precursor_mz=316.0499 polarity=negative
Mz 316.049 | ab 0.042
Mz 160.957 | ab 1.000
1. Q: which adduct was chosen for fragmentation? [M-H]-
2. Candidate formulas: C14H17Cl2NO3 (-4.3 ppm), C21H7N3O (-5.5 ppm), C10H12ClF4N3O2 (+5.5 ppm); 69 CHNOPSFCl formulas within 10 ppm
3. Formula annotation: C14H17Cl2NO3
4. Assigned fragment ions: 160.957 C6H3Cl2O-
5. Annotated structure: O=C(O)C1CCCN(CCOc2ccc(Cl)cc2Cl)C1
6. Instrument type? Bruker timsTOF Pro 2
7. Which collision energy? 20 eV
8. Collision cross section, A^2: 170.8
